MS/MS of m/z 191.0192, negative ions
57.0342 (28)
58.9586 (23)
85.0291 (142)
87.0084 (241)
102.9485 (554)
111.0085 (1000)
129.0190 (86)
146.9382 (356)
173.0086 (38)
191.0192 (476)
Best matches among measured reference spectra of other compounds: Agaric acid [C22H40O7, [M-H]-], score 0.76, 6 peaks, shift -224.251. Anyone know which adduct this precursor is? [M-H]-. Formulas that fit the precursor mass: C6H8O7 (-2.7 ppm), C5H3F3N4O (+3.0 ppm), C7H9FO3S (+4.3 ppm); 4 CHNOPSFCl formulas within 5 ppm. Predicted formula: C6H8O7. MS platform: Orbitrap ID-X. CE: 15% (normalized).
